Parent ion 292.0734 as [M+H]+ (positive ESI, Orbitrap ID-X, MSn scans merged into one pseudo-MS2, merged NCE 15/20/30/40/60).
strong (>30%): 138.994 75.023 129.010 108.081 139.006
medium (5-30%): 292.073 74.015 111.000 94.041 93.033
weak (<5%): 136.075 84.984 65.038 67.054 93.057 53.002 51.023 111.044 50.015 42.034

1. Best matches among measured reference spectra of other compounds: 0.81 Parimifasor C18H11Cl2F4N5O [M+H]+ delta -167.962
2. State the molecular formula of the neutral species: C15H14ClNO3
3. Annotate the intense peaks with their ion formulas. 138.994 C7H4ClO+; 136.075 C8H10NO+; 111.000 C6H4Cl+; 108.081 C7H10N+; 93.057 C6H7N+; 75.023 C6H3+; 74.015 C6H2+
4. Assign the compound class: Carbonyl compounds
5. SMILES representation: OC(=O)Cc1cc(C)c(C(=O)c2ccc(Cl)cc2)n1C
6. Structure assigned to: zomepirac
